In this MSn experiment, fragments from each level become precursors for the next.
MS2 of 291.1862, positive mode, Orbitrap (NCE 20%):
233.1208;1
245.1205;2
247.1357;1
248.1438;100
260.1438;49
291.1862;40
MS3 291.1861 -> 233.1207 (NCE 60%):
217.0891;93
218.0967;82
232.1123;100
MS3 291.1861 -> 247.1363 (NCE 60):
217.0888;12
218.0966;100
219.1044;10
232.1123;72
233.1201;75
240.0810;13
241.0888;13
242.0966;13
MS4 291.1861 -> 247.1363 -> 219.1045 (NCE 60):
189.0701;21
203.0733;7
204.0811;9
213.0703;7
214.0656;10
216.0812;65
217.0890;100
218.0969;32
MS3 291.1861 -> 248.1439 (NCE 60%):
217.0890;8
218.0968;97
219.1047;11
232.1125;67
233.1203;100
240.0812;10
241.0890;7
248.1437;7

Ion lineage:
C20H23N2+ -(C3H8N)-> C17H15N+
C20H23N2+ -(C2H6N)-> C18H17N+ -(C2H4)-> C16H13N+
C20H23N2+ -(C2H5N)-> C18H18N+
1. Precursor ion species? [M+H]+
2. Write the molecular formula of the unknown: C20H22N2
3. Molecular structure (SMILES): CN1CCC(=C2c3ccccc3CCc3cccnc32)CC1
4. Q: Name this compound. Azatadine
